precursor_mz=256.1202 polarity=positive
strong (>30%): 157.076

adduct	[M+H]+
neutral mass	255.1120
formula	C13H13N5O
fragments	157.076 C10H9N2+
groups	alcohol, benzene ring, pyrazole
smiles	OCc1cn(Cc2ccc(-n3cccn3)cc2)nn1
instrument	Orbitrap ID-X
collision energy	NCE 15%
